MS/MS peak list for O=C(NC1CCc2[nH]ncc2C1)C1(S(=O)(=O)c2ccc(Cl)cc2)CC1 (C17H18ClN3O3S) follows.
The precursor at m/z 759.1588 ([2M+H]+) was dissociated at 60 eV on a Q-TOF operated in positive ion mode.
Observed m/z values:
dominant (30-100%): 121.077 [C7H9N2+],380.083 [C17H19ClN3O3S+]
intermediate (5-30%): 94.065 [C6H8N+],138.993
minor (0-5%): 65.040,93.055,94.068,151.032
CCS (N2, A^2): 255.9
